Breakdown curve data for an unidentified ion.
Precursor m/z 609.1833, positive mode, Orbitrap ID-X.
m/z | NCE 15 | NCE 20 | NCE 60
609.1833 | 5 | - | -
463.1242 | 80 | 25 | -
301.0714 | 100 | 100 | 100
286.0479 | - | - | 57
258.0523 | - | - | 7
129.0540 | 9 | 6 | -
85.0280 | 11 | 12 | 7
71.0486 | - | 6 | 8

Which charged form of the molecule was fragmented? [M+H]+
Assigned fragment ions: 463.1242 C22H23O11+; 301.0714 C16H13O6+; 286.0479 C15H10O6+; 85.0280 C4H5O2+
Empirical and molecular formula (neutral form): C28H32O15
Which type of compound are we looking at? Flavonoid glycosides
Biosynthetic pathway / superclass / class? Shikimates and Phenylpropanoids; Flavonoids; Flavones
Enter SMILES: c1c(-c2cc(=O)c3c(O)cc(OC4OC(COC5OC(C)C(O)C(O)C5O)C(O)C(O)C4O)cc3o2)ccc(OC)c1O
So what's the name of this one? diosmin
